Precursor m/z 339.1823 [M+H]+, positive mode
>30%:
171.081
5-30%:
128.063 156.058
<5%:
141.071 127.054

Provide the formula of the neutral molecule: C19H22N4O2
Major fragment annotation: 171.081 C12H11O+, 141.071 C11H9+, 128.063 C10H8+
Enter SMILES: COc1ccc2cccc(CC(=O)NC(C)CCn3cncn3)c2c1
Which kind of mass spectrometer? Bruker timsTOF Pro 2
Which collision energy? 60 eV
Collision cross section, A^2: 172.8
